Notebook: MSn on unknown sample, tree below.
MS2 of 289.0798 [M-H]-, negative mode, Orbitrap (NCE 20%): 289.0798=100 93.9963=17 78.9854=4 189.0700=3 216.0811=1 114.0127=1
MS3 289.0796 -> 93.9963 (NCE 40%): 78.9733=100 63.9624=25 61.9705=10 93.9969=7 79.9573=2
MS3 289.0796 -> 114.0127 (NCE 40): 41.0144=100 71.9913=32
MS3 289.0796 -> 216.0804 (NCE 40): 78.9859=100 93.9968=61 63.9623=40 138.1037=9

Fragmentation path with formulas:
C10H17N4O2S2- -(C9H13N3S)-> CH4NO2S-
C10H17N4O2S2- -(C7H13NO2S)-> C3H4N3S-
Q: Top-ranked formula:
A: C10H18N4O2S2
Q: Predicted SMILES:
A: c1(N2CCCCC2CNS(C)(=O)=O)nc(C)ns1
